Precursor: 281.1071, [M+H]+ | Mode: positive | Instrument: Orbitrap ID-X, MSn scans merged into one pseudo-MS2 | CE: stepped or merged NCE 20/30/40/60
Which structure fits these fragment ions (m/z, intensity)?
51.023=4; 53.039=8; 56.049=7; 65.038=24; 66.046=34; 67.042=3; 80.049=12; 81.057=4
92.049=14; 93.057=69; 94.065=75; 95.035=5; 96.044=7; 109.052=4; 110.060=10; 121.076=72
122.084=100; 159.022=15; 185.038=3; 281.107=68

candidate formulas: C12H22ClO3P (+1.1 ppm), C12H16N4O2S (+1.5 ppm), C9H17FN4O3S (-2.6 ppm), C11H18ClFN2O3 (+2.9 ppm), C17H13FN2O (-4.9 ppm); 15 CHNOPSFCl formulas within 5 ppm
formula: C12H16N4O2S
name: 1-ethyl-N-methyl-N-(6-methylpyridin-2-yl)-1H-pyrazole-4-sulfonamide
smiles: CCn1cc(S(=O)(=O)N(C)c2cccc(C)n2)cn1
